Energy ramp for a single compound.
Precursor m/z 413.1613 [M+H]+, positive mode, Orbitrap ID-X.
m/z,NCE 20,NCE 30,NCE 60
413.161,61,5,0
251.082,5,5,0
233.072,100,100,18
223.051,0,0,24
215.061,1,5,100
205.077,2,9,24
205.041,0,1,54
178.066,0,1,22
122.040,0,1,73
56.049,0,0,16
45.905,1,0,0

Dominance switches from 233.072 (C12H10FN2O2+) to 215.061 (C12H8FN2O+) across the collision energy range.
Fragments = 233.072 C12H10FN2O2+, 215.061 C12H8FN2O+, 205.077 C11H10FN2O+, 205.041 C10H6FN2O2+, 56.049 C3H6N+
Formula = C21H21FN4O4
Smiles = CCOc1cn(-c2ccc(F)cc2)nc1C(=O)N1CCN(C(=O)c2ccco2)CC1
